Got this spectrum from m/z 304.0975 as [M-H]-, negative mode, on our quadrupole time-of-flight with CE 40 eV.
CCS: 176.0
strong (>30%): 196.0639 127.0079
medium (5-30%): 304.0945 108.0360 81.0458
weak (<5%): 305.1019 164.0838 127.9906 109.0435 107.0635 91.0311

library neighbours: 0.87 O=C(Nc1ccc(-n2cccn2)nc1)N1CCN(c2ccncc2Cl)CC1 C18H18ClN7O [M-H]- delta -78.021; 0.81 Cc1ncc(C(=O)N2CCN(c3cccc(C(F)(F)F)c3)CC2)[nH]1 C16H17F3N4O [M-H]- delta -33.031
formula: C14H16ClN5O
precursor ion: C14H15ClN5O-
fragments: 196.0639 C9H11ClN3-; 164.0838 C8H10N3O-; 127.0079 C5H4ClN2-; 91.0311 C5H3N2-; 81.0458 C4H5N2-
smiles: c1(N2CCN(C(=O)c3cn[nH]c3C)CC2)ccncc1Cl
